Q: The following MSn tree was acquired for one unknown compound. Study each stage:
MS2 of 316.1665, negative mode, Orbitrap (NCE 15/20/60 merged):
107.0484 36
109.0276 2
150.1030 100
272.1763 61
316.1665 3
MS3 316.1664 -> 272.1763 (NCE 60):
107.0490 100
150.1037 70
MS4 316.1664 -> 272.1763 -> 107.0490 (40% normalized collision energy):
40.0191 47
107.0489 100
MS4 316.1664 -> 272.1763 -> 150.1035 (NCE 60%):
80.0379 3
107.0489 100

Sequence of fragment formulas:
C17H22N3O3- -(CO2)-> C16H22N3O- -(C11H17O)-> C5H5N3-
C17H22N3O3- -(CO2)-> C16H22N3O- -(C8H10O)-> C8H12N3-
In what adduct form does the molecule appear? [M-H]-. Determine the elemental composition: C17H23N3O3. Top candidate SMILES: CC(C)Cc1ncc(NC(=O)C2(C(=O)O)CC3(CCC3)C2)cn1.
